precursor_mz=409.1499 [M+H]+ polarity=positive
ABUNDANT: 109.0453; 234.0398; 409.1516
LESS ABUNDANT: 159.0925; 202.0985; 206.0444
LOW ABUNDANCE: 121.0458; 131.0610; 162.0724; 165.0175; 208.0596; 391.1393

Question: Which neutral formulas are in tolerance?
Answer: C13H30ClN2O8P (-0.5 ppm), C19H22F2N4O2S (-1.3 ppm), C22H21FN4OS (+1.5 ppm), C13H21FN6O8 (+5.2 ppm); 171 CHNOPSFCl formulas within 10 ppm
Question: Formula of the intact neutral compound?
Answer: C22H21FN4OS
Question: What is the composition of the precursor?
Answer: C22H22FN4OS+
Question: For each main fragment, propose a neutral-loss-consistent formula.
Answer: 234.0398 C12H9FNOS+, 206.0444 C11H9FNS+, 109.0453 C7H6F+
Question: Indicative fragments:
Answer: 109.0453 = fluorobenzyl
Question: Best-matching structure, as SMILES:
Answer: Cc1nc(Cc2ccc(F)cc2)sc1C(=O)NCCCc1nc2ccccc2[nH]1
Question: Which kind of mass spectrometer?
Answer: Bruker timsTOF Pro 2
Question: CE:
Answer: stepped 20/40/60 eV
Question: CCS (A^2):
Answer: 208.3
